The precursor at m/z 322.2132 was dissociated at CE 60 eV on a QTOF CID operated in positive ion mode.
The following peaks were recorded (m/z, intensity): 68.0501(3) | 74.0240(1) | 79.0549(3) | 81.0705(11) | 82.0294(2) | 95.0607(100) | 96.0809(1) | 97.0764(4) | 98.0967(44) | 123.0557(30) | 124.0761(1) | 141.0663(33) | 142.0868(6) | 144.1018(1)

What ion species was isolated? [M+H]+
Chemical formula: C17H27N3O3
What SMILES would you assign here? N1(C(=O)Cc2ccnn2C)C(C)CCCC1C(=O)OC(C)(C)C
